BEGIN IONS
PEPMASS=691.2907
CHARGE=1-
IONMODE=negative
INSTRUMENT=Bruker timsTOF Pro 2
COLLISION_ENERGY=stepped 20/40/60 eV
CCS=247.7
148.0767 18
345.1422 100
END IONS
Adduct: [2M-H]-. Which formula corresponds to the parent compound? C19H20F2N2O2. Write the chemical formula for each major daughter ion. 345.1422 C19H19F2N2O2-; 148.0767 C9H10NO-. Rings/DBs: 10. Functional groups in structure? phenol, urea, benzene ring, aryl fluoride. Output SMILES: Fc1cccc(F)c1CC(C)NC(=O)N1CCc2ccc(O)cc2C1.
